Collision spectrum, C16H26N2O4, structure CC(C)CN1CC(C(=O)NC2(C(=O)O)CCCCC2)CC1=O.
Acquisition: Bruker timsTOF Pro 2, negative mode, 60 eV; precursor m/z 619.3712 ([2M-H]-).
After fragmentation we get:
| 142.0879 | 70 | [C7H12NO2-]
| 152.1065 | 8 | [C9H14NO-]
| 154.0870 | 6 | [C8H12NO2-]
| 166.0878 | 7 | [C9H12NO2-]
| 166.1226 | 17 | [C10H16NO-]
| 180.1030 | 100 | [C10H14NO2-]
| 263.1764 | 3 | [C15H23N2O2-]
| 265.1905 | 21 | [C15H25N2O2-]
| 309.1815 | 72 | [C16H25N2O4-]
Ion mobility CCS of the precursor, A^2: 254.5
